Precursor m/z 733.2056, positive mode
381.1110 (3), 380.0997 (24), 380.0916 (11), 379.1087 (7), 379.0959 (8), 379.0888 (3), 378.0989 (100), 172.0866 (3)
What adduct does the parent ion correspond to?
[2M+Na]+
Uncharged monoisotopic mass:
355.1088
Formula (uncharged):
C19H18ClN3O2
Write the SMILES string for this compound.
n1(C)nc(-c2cccc(OC)c2)cc1NC(=O)Cc1ccc(Cl)cc1
Which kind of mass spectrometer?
Bruker timsTOF Pro 2
Energy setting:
40 eV
